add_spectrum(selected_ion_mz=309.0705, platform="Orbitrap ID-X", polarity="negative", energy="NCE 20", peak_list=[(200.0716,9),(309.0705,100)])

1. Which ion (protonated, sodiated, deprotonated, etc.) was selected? [M-H]-
2. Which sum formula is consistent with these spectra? C17H14N2O2S
3. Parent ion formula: C17H13N2O2S-
4. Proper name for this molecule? 1-PHENYL-N-[3-(THIOPHEN-3-YL)-1,2-OXAZOL-5-YL]CYCLOPROPANE-1-CARBOXAMIDE
5. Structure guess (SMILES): O=C(Nc1cc(-c2ccsc2)no1)C1(c2ccccc2)CC1
